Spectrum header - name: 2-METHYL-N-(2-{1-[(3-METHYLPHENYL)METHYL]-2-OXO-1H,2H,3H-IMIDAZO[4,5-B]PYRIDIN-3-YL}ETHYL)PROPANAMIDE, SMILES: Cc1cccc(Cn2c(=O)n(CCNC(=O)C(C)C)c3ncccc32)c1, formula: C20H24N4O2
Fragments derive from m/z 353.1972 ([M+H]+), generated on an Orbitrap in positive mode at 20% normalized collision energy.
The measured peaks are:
mz,intensity,formula
105.0701,48,C8H9+
114.0914,214,C6H12NO+
240.1127,38,C14H14N3O+
266.1285,240,C16H16N3O+
283.1553,238,C16H19N4O+
353.1968,999,C20H25N4O2+
